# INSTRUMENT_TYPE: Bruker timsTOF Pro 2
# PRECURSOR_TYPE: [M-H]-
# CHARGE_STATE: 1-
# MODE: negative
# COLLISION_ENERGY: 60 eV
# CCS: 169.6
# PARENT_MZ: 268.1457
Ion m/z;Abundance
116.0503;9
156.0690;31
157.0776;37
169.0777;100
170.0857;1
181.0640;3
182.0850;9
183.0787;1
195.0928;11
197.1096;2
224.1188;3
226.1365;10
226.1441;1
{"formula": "C16H19N3O", "fragments": "226.1365 C14H16N3-, 195.0928 C13H11N2-, 182.0850 C12H10N2-, 169.0777 C11H9N2-, 157.0776 C10H9N2-, 156.0690 C10H8N2-, 116.0503 C8H6N-", "groups": "amide; benzene ring; piperidine; imidazole", "smiles": "CC(=O)N1CCCC(c2nc(-c3ccccc3)c[nH]2)C1"}
